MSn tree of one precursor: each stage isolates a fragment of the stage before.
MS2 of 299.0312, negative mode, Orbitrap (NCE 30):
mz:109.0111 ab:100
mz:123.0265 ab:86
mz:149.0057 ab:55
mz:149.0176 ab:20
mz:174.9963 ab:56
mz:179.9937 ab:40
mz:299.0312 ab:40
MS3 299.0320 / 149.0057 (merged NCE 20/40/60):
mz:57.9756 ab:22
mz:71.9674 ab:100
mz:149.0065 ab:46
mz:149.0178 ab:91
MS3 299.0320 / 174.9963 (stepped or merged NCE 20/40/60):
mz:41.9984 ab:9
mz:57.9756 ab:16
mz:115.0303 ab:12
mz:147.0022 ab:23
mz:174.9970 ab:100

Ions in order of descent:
C15H11N2OS2-, minus C7H6N2S gives C8H5OS-
C15H11N2OS2-, minus C7H8S gives C8H3N2OS-
Adduct	[M-H]-
Formula	C15H12N2OS2
Smiles	O=C(CSc1ccccc1)Nc1ccc2scnc2c1
